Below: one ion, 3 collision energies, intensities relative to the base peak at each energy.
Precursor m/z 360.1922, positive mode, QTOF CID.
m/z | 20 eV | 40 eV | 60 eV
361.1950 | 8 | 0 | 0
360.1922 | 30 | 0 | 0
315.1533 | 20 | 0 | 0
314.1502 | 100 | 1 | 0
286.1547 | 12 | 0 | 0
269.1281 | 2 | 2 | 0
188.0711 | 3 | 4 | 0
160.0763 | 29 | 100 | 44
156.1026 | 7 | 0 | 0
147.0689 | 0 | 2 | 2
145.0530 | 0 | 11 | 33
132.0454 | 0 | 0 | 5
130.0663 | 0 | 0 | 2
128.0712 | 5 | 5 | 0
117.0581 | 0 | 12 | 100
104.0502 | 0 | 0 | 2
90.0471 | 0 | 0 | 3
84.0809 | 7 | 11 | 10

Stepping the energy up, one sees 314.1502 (C17H20N3O3+) lose its lead to 117.0581 (C8H7N+).
1. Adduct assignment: [M+H]+
2. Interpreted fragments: 314.1502 C17H20N3O3+, 286.1547 C16H20N3O2+, 160.0763 C10H10NO+, 145.0530 C9H7NO+, 117.0581 C8H7N+, 84.0809 C5H10N+
3. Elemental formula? C19H25N3O4
4. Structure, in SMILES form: CCOC(=O)N1CCC(NC(=O)Cn2ccc3cc(OC)ccc32)CC1
